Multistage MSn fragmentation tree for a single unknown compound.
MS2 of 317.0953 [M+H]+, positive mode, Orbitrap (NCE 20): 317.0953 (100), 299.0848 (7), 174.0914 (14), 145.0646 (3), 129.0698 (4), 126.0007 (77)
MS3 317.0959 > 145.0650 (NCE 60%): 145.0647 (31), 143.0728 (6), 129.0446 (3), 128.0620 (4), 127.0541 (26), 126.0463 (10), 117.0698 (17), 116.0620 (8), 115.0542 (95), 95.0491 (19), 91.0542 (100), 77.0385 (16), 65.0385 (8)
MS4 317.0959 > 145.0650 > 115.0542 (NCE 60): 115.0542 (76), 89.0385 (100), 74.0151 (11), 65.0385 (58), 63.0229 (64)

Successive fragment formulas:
C16H17N2O3S+ -(C6H8N2O2S)-> C10H9O+ -(CH2O)-> C9H7+
1. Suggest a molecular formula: C16H16N2O3S
2. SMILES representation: Cc1ncsc1C(=O)N1CC(C(=O)O)C(c2ccccc2)C1
3. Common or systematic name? (3S,4R)-1-(4-methyl-1,3-thiazole-5-carbonyl)-4-phenylpyrrolidine-3-carboxylic acid
